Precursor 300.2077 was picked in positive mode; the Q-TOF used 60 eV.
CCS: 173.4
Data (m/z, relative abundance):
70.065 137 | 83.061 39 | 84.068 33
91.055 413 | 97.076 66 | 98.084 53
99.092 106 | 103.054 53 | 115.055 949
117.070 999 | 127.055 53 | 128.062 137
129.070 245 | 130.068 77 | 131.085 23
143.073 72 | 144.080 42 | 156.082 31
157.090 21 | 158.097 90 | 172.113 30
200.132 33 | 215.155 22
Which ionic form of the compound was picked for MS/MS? [M+H]+
Molecular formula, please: C18H25N3O
Main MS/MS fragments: 129.070 C10H9+; 117.070 C9H9+; 115.055 C9H7+; 91.055 C7H7+; 70.065 C4H8N+
The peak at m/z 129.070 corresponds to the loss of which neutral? C8H17N3O
What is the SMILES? O=C(CN1CCN(C2Cc3ccccc3C2)CC1)NC1CC1
